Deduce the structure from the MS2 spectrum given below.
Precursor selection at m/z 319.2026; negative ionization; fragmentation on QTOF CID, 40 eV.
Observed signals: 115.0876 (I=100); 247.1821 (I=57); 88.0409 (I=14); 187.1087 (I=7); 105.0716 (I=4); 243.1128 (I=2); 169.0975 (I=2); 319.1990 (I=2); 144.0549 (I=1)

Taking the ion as [M-H]-, the neutral mass is 319.2026 + 1.0073 = 320.2099 Da.
Filtering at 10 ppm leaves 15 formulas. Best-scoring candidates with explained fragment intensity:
C18H28N2O3 -0.4 ppm, 99%
C12H29N6O2P +2.9 ppm, 99%
C15H29FN2O4 -3.9 ppm, 99%
C11H25FN8O2 +4.5 ppm, 99%
Result: C18H28N2O3 (-0.4 ppm, RDBE 6). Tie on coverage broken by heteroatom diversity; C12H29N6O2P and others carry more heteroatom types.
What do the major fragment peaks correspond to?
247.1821 C15H23N2O-, loss of C3H4O2
187.1087 C8H15N2O3-, loss of C10H12
115.0876 C5H11N2O-, loss of C13H16O2
105.0716 C8H9-, loss of C10H18N2O3
88.0409 C3H6NO2-, loss of C15H21NO
Candidate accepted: COCC(=O)NC(C(=O)NC(C)c1cc(C)ccc1C)C(C)C, C18H28N2O3.
